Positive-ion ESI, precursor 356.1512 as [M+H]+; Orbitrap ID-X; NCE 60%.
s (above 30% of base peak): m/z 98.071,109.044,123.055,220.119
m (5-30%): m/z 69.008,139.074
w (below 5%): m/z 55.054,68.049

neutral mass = 355.1445
precursor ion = C18H19FN5O2+
formula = C18H18FN5O2
rdbe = 12
groups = amide; benzene ring; pyrazole; pyrimidine; aryl fluoride
smiles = Cc1cc(NC(=O)Cc2ccc(F)cc2)n(-c2nc(=O)c(C)c(C)[nH]2)n1
